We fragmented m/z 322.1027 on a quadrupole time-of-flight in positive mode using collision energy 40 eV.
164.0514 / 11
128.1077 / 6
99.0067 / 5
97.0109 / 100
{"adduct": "[M+H]+", "candidate_formulas": "C9H22Cl2FN5S (-0.9 ppm), C15H16FN3O2S (+2.2 ppm), C11H22ClF2NO3S (-7.1 ppm), C12H12FN7O3 (-9.8 ppm); 63 CHNOPSFCl formulas within 10 ppm", "formula": "C15H16FN3O2S", "groups": "amide, aniline nitrogen, benzene ring, thiophene, aryl fluoride", "smiles": "Cc1c(F)cc(C(N)=O)cc1NCC(=O)NCc1cccs1", "name": "3-fluoro-4-methyl-5-[({[(thiophen-2-yl)methyl]carbamoyl}methyl)amino]benzamide"}
